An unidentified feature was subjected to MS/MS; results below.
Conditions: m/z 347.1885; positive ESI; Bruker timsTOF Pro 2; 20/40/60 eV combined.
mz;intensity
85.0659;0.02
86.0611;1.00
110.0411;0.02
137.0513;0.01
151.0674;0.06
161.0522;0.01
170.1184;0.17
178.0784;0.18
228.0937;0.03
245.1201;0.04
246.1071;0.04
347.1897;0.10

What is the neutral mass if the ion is [M+H]+? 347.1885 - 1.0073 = 346.1812 Da.
formula_candidates=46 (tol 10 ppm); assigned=C18H23FN4O2; error=+2.1 ppm; rdbe=9
Peak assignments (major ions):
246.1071 C13H13FN3O+, loss of C5H11NO
245.1201 C13H14FN4+, loss of C5H10O2
178.0784 C9H9FN3+, loss of C9H15NO2
170.1184 C9H16NO2+, loss of C9H8FN3
86.0611 C4H8NO+, loss of C14H16FN3O
Identity: 4-(2,2-dimethylpropanamido)-N-[5-fluoro-2-(1H-pyrazol-1-yl)phenyl]butanamide, C18H23FN4O2, structure CC(C)(C)C(=O)NCCCC(=O)Nc1cc(F)ccc1-n1cccn1.
